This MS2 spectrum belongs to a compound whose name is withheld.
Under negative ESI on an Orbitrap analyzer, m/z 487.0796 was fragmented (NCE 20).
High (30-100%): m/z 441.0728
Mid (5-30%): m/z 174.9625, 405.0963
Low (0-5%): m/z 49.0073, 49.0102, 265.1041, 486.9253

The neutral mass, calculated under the [M+HCOO]- assumption, is 487.0796 - 44.9982 = 442.0814 Da.
Elemental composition C21H21ClF2O4S (-0.7 ppm, RDBE 10), picked from 178 formulas within 5 ppm.
Fragments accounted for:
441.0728 C21H20ClF2O4S-, loss of formic acid from the adduct (CH2O2)
405.0963 C21H19F2O4S-, loss of CH3ClO2
174.9625 C6H4ClO2S-, loss of C16H18F2O4
Proposed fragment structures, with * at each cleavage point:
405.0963 *c1ccc(S(=O)(=O)C2(c3cc(F)ccc3F)CCC(CCC(=O)O)CC2)cc1
174.9625 *S(=O)(=O)c1ccc(Cl)cc1
Identified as O=C(O)CCC1CCC(c2cc(F)ccc2F)(S(=O)(=O)c2ccc(Cl)cc2)CC1 (molecular formula C21H21ClF2O4S).
Which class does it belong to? Fatty Acyls / Fatty acids and conjugates
